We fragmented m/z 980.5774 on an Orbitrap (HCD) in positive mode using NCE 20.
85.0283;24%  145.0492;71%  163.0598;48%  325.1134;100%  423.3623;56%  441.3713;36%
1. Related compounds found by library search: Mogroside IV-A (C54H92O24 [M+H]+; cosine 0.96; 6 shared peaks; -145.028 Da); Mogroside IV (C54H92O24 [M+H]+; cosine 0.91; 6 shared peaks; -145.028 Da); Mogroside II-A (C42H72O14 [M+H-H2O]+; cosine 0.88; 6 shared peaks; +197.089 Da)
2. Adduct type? [M+NH4]+
3. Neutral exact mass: 962.5450
4. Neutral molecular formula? C48H82O19
5. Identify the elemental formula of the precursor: C48H86NO19+
6. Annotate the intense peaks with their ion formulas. 441.3713 C30H49O2+; 423.3623 C30H47O+; 163.0598 C6H11O5+; 145.0492 C6H9O4+; 85.0283 C4H5O2+
7. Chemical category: Lipids and lipid-like molecules / Steroids and steroid derivatives
8. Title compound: Mogroside III A1
9. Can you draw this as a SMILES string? CC(CCC(OC1OC(COC2OC(CO)C(O)C(O)C2O)C(O)C(O)C1OC1OC(CO)C(O)C(O)C1O)C(C)(C)O)C1CCC2(C)C3CC=C4C(CCC(O)C4(C)C)C3(C)C(O)CC12C
